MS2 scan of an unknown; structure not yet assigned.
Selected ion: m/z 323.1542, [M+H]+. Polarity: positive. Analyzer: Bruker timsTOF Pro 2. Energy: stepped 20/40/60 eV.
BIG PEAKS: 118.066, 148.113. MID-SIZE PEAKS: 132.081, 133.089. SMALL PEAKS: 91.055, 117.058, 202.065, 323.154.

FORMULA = C15H22N4O2S
SMILES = c1ccc(N(C)C)c(C(C)NS(=O)(=O)c2cn(C)c(C)n2)c1
